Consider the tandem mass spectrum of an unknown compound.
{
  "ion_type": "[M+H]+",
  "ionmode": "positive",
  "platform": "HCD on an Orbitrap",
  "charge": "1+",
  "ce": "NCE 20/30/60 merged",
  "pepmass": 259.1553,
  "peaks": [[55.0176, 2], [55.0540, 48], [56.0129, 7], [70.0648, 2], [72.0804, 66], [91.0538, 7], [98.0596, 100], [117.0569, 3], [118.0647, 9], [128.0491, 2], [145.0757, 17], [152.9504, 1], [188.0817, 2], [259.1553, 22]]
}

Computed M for [M+H]+: 259.1553 - 1.0073 = 258.1480
Exam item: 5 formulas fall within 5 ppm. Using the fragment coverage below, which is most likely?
C14H18N4O -0.1 ppm, 100%
C6H20ClFN8 -1.3 ppm, 28%
C14H26S2 +1.7 ppm, 18%
C11H19FN4O2 -4.6 ppm, 89%
C9H18F4N4 +4.9 ppm, 44%
The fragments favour C14H18N4O (-0.1 ppm; RDBE 8).
What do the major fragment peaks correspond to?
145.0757 C9H9N2+, loss of C5H10N2O
98.0596 C5H8NO+, loss of C9H11N3
91.0538 C7H7+, loss of C7H12N4O; benzyl/tropylium
72.0804 C4H10N+, loss of C10H9N3O
56.0129 C2H2NO+, loss of C12H17N3
55.0540 C4H7+, loss of C10H12N4O
Rough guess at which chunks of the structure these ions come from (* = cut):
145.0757 *CCc1ccc2cn[nH]c2c1
98.0596 *C(=O)N1CCCC1
72.0804 *N1CCCC1
56.0129 *CNC(*)=O
Pretty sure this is O=C(NCCc1ccc2cn[nH]c2c1)N1CCCC1 - formula checks out as C14H18N4O.
